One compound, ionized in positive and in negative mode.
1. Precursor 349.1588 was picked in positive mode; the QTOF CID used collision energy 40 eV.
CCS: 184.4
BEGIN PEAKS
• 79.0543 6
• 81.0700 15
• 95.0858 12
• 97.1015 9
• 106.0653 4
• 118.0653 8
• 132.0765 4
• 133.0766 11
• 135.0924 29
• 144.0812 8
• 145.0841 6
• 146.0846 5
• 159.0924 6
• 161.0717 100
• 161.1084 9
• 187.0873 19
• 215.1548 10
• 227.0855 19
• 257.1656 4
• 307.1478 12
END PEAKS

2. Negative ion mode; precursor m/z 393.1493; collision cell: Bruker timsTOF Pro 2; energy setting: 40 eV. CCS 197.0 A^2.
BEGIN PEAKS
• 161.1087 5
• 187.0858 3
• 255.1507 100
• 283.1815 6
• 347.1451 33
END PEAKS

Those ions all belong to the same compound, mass 348.1515 from 349.1588 as [M+H]+; 348.1511 from 393.1493 as [M+HCOO]-.
formula: C18H24N2O3S
fragments: from the [M+H]+ precursor, 187.0873 C11H11N2O+; 161.0717 C9H9N2O+; 135.0924 C8H11N2+; 95.0858 C7H11+; 81.0700 C6H9+
name: 2-(cyclohex-1-en-1-yl)-N-[3-(1,1-dioxo-1lambda6,2-thiazolidin-2-yl)-4-methylphenyl]acetamide
smiles: Cc1ccc(NC(=O)CC2=CCCCC2)cc1N1CCCS1(=O)=O
